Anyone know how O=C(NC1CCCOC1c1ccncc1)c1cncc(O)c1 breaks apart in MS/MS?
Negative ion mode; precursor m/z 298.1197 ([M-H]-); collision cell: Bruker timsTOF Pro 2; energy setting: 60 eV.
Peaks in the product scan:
    78.036 [8]
    93.021 [22]
    94.030 [100]
    119.023 [4]
    120.044 [6]
    147.020 [2]
    160.028 [3]
Collision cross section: 177.4
